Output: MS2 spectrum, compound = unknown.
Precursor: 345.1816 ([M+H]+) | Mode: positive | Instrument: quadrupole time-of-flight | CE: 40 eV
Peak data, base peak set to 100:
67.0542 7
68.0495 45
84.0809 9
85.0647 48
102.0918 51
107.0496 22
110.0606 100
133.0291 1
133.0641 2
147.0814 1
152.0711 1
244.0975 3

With [M+H]+ as the ion type, we get M = 345.1816 - 1.0073 = 344.1743.
Taking C19H24N2O4 from the 53 candidates at 10 ppm (+2.1 ppm error, RDBE 9).
Top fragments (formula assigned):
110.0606 C6H8NO+, loss of C13H17NO3
107.0496 C7H7O+, loss of C12H18N2O3; hydroxybenzyl
102.0918 C5H12NO+, loss of C14H13NO3
85.0647 C5H9O+, loss of C14H16N2O3
84.0809 C5H10N+, loss of C14H15NO4
68.0495 C4H6N+, loss of C15H19NO4
67.0542 C5H7+, loss of C14H18N2O4
This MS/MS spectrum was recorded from Cc1noc(C)c1COc1ccc(CC(=O)NCC2CCCO2)cc1, which has the formula C19H24N2O4.
